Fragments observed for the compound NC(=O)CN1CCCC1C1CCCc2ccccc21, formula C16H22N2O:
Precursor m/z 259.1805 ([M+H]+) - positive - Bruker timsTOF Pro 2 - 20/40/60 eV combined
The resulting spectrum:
**Small, <5%** 127.055 / 127.087 / 183.117
**Medium, 5-30%** 84.081 / 91.055 / 115.055 / 117.070 / 128.063 / 129.070 / 131.086 / 141.071 / 143.086 / 185.133
**Large, >30%** 214.160 / 259.181
CCS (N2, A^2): 156.9
